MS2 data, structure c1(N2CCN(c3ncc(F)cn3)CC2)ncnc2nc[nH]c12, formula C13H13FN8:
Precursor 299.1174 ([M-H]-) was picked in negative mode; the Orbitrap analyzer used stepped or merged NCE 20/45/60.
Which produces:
Ion m/z = 85.0200,92.0247,112.0310,158.0463,160.0620,186.0776,299.1174
Abund = 55,69,725,35,190,161,999
